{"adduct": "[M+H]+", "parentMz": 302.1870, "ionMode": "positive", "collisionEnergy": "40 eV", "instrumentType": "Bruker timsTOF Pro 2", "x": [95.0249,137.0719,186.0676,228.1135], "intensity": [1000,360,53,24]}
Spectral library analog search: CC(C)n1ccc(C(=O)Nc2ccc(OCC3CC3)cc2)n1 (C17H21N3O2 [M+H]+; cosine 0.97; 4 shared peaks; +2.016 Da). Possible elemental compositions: C17H23N3O2 (+2.3 ppm), C11H25F2N3O4 (-5.3 ppm), C12H23F4N3O (+6.6 ppm), C10H20FN9O (+7.4 ppm); 15 CHNOPSFCl formulas within 10 ppm. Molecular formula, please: C17H23N3O2. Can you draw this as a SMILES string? CCC(C)Oc1ccc(NC(=O)c2ccn(C(C)C)n2)cc1.
